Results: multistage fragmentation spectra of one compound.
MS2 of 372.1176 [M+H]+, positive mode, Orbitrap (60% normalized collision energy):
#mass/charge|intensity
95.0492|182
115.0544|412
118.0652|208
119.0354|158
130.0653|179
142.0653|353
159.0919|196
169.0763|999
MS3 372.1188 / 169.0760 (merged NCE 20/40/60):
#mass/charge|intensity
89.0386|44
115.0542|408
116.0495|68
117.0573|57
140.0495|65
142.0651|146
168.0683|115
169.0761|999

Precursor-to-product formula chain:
C17H13F3N7+, minus C6H4F3N5 gives C11H9N2+
{"formula": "C17H12F3N7", "smiles": "FC(F)(F)c1nc(N2Cc3cnn(-c4ccccc4)c3C2)c2[nH]cnc2n1"}
